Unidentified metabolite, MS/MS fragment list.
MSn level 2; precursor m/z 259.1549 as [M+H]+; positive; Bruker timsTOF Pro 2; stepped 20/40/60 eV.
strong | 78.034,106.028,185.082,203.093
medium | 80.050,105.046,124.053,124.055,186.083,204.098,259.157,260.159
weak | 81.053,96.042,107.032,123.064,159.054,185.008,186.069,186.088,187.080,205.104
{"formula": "C14H18N4O", "smiles": "Cc1cc(NC(=O)c2cccnc2)n(C(C)(C)C)n1"}
